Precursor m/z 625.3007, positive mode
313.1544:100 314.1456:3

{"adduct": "[2M+H]+", "formula": "C18H20N2O3", "precursor_ion": "C36H41N4O6+", "fragments": "313.1544 C18H21N2O3+", "instrument": "Bruker timsTOF Pro 2", "collision_energy": "20 eV", "ccs": "241.6"}
